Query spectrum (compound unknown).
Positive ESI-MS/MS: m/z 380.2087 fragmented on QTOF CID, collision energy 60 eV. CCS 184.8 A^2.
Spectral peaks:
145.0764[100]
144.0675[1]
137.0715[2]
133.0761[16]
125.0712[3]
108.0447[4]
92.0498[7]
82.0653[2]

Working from [M+H]+: M = 380.2087 - 1.0073 = 379.2014 Da.
Accurate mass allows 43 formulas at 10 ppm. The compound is C21H25N5O2 (+1.6 ppm, 12 rings plus double bonds).
Going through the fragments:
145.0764 C9H9N2+, loss of C12H17N3O2
133.0761 C8H9N2+, loss of C13H17N3O2
108.0447 C6H6NO+, loss of C15H20N4O
92.0498 C6H6N+, loss of C15H20N4O2
Likely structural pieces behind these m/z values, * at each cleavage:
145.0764 *Cc1cnc2cc(C)ccn12
133.0761 *c1cnc2cc(C)ccn12
108.0447 *Cc1cc(O*)ccn1
92.0498 *Cc1cc(*)ccn1
Spectrum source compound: CC(=O)NCc1cc(OC2CCN(Cc3cnc4cc(C)ccn34)C2)ccn1, C21H25N5O2.
